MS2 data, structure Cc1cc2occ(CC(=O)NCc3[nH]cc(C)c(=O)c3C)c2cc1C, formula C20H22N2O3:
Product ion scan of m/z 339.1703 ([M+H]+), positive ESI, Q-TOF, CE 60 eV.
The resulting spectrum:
67.054 / 3; 79.054 / 4; 81.070 / 6; 91.054 / 42; 93.057 / 12 [C6H7N+]; 108.081 / 32 [C7H10N+]; 109.065 / 3; 115.054 / 17 [C9H7+]; 116.062 / 31 [C9H8+]; 118.065 / 4 [C8H8N+]; 128.062 / 3 [C10H8+]; 129.070 / 10 [C10H9+]; 131.086 / 25 [C10H11+]; 136.076 / 100 [C8H10NO+]; 144.058 / 2 [C10H8O+]; 159.081 / 50 [C11H11O+]
Collision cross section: 183.5
